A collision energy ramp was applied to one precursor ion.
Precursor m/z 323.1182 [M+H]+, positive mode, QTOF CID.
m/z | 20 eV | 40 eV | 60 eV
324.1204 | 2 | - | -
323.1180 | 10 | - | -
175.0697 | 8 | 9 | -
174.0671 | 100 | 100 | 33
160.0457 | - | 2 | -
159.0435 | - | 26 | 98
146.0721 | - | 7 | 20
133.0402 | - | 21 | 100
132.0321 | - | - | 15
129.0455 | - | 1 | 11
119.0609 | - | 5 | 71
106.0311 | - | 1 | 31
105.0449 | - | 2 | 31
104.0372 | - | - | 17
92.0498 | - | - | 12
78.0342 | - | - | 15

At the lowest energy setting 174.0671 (C9H8N3O+) is the base peak; at the highest, 133.0402 (C7H5N2O+) is.
Question: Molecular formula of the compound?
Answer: C14H18N4O3S
Question: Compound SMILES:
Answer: CC1CN(C(=O)c2c[nH]cc2-c2cnn(C)c2)CCS1(=O)=O
